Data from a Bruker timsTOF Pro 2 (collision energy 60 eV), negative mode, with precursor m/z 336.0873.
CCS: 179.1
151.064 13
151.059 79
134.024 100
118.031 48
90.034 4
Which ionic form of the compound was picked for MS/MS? [M-H]-
Exact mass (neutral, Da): 337.0948
Suggest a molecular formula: C17H17F2NO2S
Identify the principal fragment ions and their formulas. 151.059 C9H11S-, 134.024 C7H4NO2-, 90.034 C6H4N-
Rings/DBs: 9
Molecular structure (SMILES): O=C(Nc1ccccc1OC(F)F)c1cc2c(s1)CCCCC2
